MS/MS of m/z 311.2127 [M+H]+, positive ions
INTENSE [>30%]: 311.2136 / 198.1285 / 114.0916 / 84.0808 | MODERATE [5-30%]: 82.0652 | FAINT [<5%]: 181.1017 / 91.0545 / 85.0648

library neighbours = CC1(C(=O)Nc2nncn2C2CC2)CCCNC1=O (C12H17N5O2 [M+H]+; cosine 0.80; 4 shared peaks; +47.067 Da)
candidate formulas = C12H28ClFN6 (+2.0 ppm), C18H31O2P (-2.4 ppm), C20H26N2O (+2.9 ppm), C10H27FN8S (-3.0 ppm), C14H28F2N2O3 (-4.4 ppm); 8 CHNOPSFCl formulas within 5 ppm
formula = C20H26N2O
fragments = 198.1285 C14H16N+, 114.0916 C6H12NO+, 91.0545 C7H7+, 85.0648 C5H9O+, 84.0808 C5H10N+, 82.0652 C5H8N+
diagnostic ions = 91.0545 = benzyl/tropylium; 84.0808 = tetrahydropyridinium (piperidine type)
rdbe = 9
smiles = COC1CNCCC1N(Cc1ccccc1)Cc1ccccc1
instrument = Orbitrap ID-X
collision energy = 20% (normalized)
